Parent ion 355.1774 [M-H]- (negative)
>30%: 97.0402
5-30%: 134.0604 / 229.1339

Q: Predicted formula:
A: C19H24N4O3
Q: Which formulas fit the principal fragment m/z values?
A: 229.1339 C14H17N2O-, 134.0604 C8H8NO-, 97.0402 C4H5N2O-
Q: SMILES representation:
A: Cc1cc(NC(=O)CN2CCC(NC(=O)c3ccccc3C)CC2)no1
Q: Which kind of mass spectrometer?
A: Orbitrap ID-X
Q: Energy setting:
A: NCE 30%
